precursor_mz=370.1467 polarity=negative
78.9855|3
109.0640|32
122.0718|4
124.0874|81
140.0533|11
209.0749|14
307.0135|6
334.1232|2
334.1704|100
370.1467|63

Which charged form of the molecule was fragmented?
[M+Cl]-
Candidate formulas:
C14H27FN3O3P (-0.3 ppm), C15H29NO5S (+2.0 ppm), C16H25N5OS (-2.0 ppm), C16H31ClNO2P (-2.4 ppm), C18H26ClN3O (+2.6 ppm); 13 CHNOPSFCl formulas within 5 ppm
Empirical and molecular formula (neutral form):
C16H25N5OS
Neutral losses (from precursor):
ClH (hydrogen chloride) to 334.1704
SMILES:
CCc1cc(NC(=O)NC(C)c2nc(C(C)(C)C)cs2)n(C)n1
MS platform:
Orbitrap ID-X
Collision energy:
merged NCE 15/20/60
